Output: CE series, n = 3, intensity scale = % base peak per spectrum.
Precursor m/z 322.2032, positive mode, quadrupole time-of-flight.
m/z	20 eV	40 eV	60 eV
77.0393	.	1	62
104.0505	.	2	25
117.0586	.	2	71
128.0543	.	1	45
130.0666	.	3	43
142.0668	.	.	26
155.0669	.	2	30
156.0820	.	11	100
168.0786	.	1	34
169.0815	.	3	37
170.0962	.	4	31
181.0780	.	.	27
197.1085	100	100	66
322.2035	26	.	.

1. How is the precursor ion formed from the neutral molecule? [M+H]+
2. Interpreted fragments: 197.1085 C13H13N2+, 181.0780 C12H9N2+, 104.0505 C7H6N+, 77.0393 C6H5+
3. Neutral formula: C19H23N5
4. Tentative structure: CC(C)(C)c1ncn(Cc2nn(-c3ccccc3)c3c2CCC3)n1
5. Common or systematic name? 3-tert-butyl-1-({1-phenyl-1H,4H,5H,6H-cyclopenta[c]pyrazol-3-yl}methyl)-1H-1,2,4-triazole
